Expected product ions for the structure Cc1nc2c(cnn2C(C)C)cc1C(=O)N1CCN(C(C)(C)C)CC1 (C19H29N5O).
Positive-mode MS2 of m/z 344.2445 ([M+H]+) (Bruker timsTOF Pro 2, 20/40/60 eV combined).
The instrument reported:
- large [over 30%]: 160.052,202.099
- medium [5 to 30%]: 105.046,132.056,288.182,344.245
